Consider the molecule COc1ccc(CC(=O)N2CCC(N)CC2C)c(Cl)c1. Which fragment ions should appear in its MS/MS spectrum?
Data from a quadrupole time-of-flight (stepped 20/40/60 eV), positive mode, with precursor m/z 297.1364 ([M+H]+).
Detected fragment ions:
297.1368=41% [C15H22ClN2O2+], 280.1109=9% [C15H19ClNO2+], 155.0267=100% [C8H8ClO+], 125.0164=3% [C7H6Cl+], 115.1234=10% [C6H15N2+], 112.0081=5% [C6H5Cl+], 98.0972=54% [C6H12N+], 91.0550=9% [C7H7+]
CCS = 167.3
